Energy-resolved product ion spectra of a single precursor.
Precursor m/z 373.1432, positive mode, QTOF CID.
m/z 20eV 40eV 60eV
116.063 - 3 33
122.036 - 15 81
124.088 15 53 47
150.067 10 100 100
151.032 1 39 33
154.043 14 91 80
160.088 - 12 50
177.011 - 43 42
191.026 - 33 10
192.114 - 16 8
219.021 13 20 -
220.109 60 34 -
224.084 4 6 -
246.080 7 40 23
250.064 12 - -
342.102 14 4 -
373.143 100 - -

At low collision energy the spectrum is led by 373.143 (C19H22ClN4O2+); at high energy, 150.067 (C7H8N3O+) takes over.
Q: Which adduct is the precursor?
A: [M+H]+
Q: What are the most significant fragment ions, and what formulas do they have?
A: 342.102 C18H17ClN3O2+; 250.064 C13H13ClNO2+; 246.080 C13H13ClN3+; 220.109 C11H14N3O2+; 219.021 C12H8ClO2+; 192.114 C10H14N3O+; 191.026 C11H8ClO+; 177.011 C10H6ClO+
Q: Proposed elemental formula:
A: C19H21ClN4O2
Q: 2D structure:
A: CN1C(=O)CCC(C(=O)Nc2cc3n(n2)CCC3)C1c1cccc(Cl)c1
